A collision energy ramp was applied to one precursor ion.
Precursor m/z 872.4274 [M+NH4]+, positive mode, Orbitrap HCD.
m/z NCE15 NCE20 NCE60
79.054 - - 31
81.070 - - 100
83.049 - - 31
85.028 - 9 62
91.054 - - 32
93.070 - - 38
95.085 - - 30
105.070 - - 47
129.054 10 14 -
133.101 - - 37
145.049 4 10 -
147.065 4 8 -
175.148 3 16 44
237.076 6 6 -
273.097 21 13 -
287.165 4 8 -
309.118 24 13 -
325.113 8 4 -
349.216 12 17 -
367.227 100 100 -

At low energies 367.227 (C24H31O3+) dominates the spectrum; 81.070 (C6H9+) does so at high energies.
Product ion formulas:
367.227 C24H31O3+; 349.216 C24H29O2+; 309.118 C12H21O9+; 273.097 C12H17O7+; 175.148 C13H19+; 145.049 C6H9O4+; 133.101 C10H13+; 129.054 C6H9O3+
What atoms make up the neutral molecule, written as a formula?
C42H62O18
Annotated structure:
CC1OC(OC2C(OC3C(O)C(CO)OC(OC4C=C5CCC6C(CCC7(C)C(c8ccc(=O)oc8)CCC67O)C5(C)CC4)C3O)OC(CO)C(O)C2O)C(O)C(O)C1O
